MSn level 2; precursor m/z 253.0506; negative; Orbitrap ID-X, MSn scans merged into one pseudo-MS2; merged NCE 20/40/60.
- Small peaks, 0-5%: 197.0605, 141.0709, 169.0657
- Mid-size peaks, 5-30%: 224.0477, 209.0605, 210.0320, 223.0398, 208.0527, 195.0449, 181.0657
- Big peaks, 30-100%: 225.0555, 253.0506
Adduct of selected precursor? [M-H]-. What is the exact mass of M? 254.0579. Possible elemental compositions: C15H10O4 (-0.1 ppm), C9H11N4O3P (+3.9 ppm), C8H7F5N4 (-4.8 ppm); 15 CHNOPSFCl formulas within 5 ppm. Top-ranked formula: C15H10O4. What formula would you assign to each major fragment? 225.0555 C14H9O3-; 224.0477 C14H8O3-; 223.0398 C14H7O3-; 210.0320 C13H6O3-; 209.0605 C14H9O2-. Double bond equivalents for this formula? 11. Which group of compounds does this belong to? Anthracenes. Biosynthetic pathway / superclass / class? Polyketides; Polycyclic aromatic polyketides; Anthraquinones and anthrones. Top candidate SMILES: Cc1c(O)cc2c(c1O)C(=O)c1ccccc1C2=O. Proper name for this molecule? Rubiadin. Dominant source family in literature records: Rubiaceae.
